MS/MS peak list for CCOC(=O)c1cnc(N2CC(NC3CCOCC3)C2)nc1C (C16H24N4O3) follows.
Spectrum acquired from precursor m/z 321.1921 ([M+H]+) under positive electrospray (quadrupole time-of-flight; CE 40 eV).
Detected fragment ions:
strong (>30%): 166.062 [C7H8N3O2+] 192.077 [C9H10N3O2+] 194.092 [C9H12N3O2+]
medium (5-30%): 96.081 [C6H10N+] 137.035 [C6H5N2O2+] 146.072 [C8H8N3+] 148.051 [C7H6N3O+] 154.061 162.067 [C8H8N3O+] 164.046 [C7H6N3O2+] 165.066 [C8H9N2O2+] 174.067 [C9H8N3O+] 176.082 [C9H10N3O+] 180.077 [C8H10N3O2+] 208.109 [C10H14N3O2+] 220.108 [C11H14N3O2+]
Collision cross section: 187.6
